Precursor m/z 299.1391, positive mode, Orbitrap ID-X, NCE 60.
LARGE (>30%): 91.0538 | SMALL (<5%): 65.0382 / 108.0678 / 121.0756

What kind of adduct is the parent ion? [M+H]+. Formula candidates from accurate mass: C17H18N2O3 (+0.3 ppm), C10H24ClN4O2P (-2.4 ppm), C11H19N6O2P (+3.7 ppm); 16 CHNOPSFCl formulas within 5 ppm. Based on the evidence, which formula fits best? C17H18N2O3. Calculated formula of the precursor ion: C17H19N2O3+. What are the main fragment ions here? 121.0756 C7H9N2+, 91.0538 C7H7+. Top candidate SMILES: CC(=O)Nc1ccc(NC(=O)COCc2ccccc2)cc1.
